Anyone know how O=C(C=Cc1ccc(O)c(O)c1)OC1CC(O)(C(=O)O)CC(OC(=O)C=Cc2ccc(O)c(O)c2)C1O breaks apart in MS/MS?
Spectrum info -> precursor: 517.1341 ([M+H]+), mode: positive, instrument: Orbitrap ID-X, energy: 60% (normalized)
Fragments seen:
79.054 = 22
89.038 = 130
107.049 = 55
117.034 = 226
135.044 = 523
145.029 = 367
163.039 = 999
